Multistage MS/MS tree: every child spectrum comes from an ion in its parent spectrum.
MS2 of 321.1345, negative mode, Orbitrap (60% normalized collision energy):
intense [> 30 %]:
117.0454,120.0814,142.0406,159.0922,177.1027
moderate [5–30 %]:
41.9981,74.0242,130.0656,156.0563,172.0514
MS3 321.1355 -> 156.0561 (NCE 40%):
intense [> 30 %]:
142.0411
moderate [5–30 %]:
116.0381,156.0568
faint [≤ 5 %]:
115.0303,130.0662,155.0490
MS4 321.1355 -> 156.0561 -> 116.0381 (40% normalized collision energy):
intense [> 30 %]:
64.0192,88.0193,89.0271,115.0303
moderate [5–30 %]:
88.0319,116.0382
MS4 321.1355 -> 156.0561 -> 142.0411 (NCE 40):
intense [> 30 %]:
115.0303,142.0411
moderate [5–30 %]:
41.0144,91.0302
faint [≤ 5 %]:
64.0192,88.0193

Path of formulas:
C18H17N4O2- -(C9H11NO2)-> C9H6N3- -(C2H2N)-> C7H4N2-
C18H17N4O2- -(C9H11NO2)-> C9H6N3- -(CH2)-> C8H4N3-
{"adduct": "[M-H]-", "formula": "C18H18N4O2", "smiles": "Cc1cccc(C)c1NC(=O)CNC(=O)c1ccc2[nH]ncc2c1"}
